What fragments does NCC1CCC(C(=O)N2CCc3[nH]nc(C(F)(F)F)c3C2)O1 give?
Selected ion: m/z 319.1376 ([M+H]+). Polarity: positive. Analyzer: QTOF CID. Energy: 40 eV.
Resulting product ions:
82.0658 5 C5H8N+
83.0501 24 C5H7O+
100.0763 20 C5H10NO+
111.0446 7 C6H7O2+
112.0762 3 C6H10NO+
128.0713 6 C6H10NO2+
140.0712 3 C7H10NO2+
155.0423 18
163.0484 23 C6H6F3N2+
172.0689 14
175.0484 45 C7H6F3N2+
177.0639 3 C7H8F3N2+
190.0593 17 C7H7F3N3+
192.0751 100 C7H9F3N3+
198.0483 27
218.0542 36 C8H7F3N3O+
230.0908 19 C10H11F3N3+
256.1067 4 C12H13F3N3+
274.1169 8 C12H15F3N3O+
302.1116 57 C13H15F3N3O2+
